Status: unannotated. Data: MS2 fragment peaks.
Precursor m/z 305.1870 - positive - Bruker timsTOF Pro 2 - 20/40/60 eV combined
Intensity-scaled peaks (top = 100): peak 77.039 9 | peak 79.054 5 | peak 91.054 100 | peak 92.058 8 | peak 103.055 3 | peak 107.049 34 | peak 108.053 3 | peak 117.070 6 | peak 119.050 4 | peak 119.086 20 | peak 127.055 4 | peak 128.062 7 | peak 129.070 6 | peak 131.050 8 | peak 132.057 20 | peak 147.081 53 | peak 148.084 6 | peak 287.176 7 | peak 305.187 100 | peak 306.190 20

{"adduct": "[M+H]+", "neutral_mass": "304.1787", "precursor_ion": "C17H25N2O3+", "fragments": "147.081 C10H11O+; 132.057 C9H8O+; 119.086 C9H11+; 107.049 C7H7O+; 91.054 C7H7+", "formula": "C17H24N2O3", "rdbe": "7", "smiles": "NC(=O)CC1(O)CCCN(Cc2ccccc2OC2CC2)C1"}
